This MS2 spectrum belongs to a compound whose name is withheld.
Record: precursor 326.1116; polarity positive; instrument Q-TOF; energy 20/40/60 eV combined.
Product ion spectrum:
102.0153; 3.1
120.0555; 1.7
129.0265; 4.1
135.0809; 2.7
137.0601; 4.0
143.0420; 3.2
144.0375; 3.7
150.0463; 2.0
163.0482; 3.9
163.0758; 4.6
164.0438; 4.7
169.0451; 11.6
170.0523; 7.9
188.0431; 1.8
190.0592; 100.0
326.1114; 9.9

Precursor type [M+H]+; M(neutral) = 326.1116 - 1.0073 = 325.1043 Da.
formula_candidates=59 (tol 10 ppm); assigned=C15H14F3N3O2; error=+1.6 ppm; rdbe=9
The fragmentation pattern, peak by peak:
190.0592 C7H7F3N3+, loss of C8H8O2
170.0523 C7H6F2N3+, loss of C8H9FO2
164.0438 C5H5F3N3+, loss of C10H10O2
163.0758 C10H11O2+, loss of C5H4F3N3
137.0601 C8H9O2+, loss of C7H6F3N3
Fragment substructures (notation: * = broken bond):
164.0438 *N(*)c1nccc(C(F)(F)F)n1
163.0758 *CCOc1cc(OC)ccc1C*
Candidate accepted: COc1ccc2c(c1)OCCN(c1nccc(C(F)(F)F)n1)C2, C15H14F3N3O2.
